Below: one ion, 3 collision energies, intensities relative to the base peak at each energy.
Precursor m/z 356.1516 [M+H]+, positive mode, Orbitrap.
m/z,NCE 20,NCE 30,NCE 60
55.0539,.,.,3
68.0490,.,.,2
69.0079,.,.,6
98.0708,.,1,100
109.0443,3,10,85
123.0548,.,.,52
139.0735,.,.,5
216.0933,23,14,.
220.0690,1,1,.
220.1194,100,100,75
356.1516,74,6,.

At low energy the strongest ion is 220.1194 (C10H14N5O+), but at high energy 98.0708 (C4H8N3+) outgrows it.
1. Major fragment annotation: 220.1194 C10H14N5O+, 216.0933 C12H11FN3+, 123.0548 C6H7N2O+, 109.0443 C7H6F+, 98.0708 C4H8N3+
2. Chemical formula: C18H18FN5O2
3. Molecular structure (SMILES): c1c(C)nn(-c2nc(=O)c(C)c(C)[nH]2)c1NC(=O)Cc1ccc(F)cc1
